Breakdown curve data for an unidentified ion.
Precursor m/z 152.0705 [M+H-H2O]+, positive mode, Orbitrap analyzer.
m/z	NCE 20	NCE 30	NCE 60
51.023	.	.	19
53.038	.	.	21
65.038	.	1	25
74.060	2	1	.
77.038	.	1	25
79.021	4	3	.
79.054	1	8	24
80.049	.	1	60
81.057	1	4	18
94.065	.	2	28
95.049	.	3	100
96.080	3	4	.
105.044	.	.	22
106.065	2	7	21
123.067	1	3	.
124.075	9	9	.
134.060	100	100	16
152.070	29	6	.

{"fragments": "134.060 C8H8NO+; 106.065 C7H8N+; 94.065 C6H8N+; 81.057 C5H7N+; 80.049 C5H6N+", "formula": "C8H11NO3", "class": "Pyridoxines", "smiles": "Cc1ncc(CO)c(CO)c1O", "name": "pyridoxine"}
